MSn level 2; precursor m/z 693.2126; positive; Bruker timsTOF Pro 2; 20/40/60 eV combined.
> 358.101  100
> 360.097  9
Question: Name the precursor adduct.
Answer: [2M+Na]+
Question: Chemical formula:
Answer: C16H18FN3O2S
